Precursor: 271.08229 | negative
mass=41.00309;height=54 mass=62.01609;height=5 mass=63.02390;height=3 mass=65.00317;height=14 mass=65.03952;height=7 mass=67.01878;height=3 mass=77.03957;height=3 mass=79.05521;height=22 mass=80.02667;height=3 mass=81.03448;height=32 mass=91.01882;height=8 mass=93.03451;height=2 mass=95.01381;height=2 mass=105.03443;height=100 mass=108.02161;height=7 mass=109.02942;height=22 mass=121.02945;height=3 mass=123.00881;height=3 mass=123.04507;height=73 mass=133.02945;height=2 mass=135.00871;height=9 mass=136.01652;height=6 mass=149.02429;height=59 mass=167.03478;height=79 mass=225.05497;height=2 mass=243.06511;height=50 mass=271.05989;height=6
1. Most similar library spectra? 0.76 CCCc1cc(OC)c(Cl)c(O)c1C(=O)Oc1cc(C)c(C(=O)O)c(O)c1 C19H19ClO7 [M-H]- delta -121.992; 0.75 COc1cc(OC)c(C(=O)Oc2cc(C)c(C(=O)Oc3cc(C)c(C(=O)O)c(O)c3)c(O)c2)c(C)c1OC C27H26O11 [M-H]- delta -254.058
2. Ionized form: [M-H]-
3. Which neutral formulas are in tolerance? C12H16O7 (-0.1 ppm), C13H20O2S2 (-3.3 ppm), C11H14F2N4S (-4.3 ppm), C9H17FO8 (-4.3 ppm); 16 CHNOPSFCl formulas within 5 ppm
4. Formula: C12H16O7
5. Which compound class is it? Benzenoids > Benzene and substituted derivatives > Benzoic acids and derivatives
6. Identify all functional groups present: ester; phenol; alcohol; benzene ring
7. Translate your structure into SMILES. c1(O)cc(C)c(C(=O)OCC(O)C(O)CO)c(O)c1
8. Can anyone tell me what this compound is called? Montagnetol
9. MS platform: Orbitrap ID-X, MSn scans merged into one pseudo-MS2
10. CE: stepped or merged NCE 20/30/40/60
